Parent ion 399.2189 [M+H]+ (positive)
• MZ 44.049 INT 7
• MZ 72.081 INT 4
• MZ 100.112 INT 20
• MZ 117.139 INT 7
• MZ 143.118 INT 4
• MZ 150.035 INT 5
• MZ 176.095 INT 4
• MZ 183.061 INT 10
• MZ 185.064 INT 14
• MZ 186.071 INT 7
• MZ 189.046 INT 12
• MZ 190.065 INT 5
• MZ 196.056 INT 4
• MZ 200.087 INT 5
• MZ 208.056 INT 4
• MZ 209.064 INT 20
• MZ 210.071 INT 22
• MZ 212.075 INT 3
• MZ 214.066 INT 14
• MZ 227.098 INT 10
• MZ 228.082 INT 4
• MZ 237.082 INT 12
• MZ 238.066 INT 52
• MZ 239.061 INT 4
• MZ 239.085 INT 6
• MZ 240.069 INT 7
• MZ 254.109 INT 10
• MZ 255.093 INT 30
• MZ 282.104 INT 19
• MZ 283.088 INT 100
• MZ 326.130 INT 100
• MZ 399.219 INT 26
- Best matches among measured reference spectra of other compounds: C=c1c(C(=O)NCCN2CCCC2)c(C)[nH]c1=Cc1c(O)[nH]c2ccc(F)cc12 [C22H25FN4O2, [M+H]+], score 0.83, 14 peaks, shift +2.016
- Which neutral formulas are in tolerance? C22H27FN4O2 (-0.5 ppm), C19H36F2O2S2 (-2.1 ppm), C17H27F5N4O (+2.8 ppm); 33 CHNOPSFCl formulas within 5 ppm
- Best-fit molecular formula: C22H27FN4O2
- What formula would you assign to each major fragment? 326.130 C18H17FN3O2+, 283.088 C16H12FN2O2+, 255.093 C15H12FN2O+, 238.066 C15H9FNO+, 210.071 C14H9FN+
- Give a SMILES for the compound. CCN(CC)CCNC(=O)c1c(C)[nH]c(C=C2C(=O)Nc3ccc(F)cc32)c1C
- Identified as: Sunitinib
- MS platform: Orbitrap ID-X, MSn scans merged into one pseudo-MS2
- Which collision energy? merged NCE 20/30/40/60
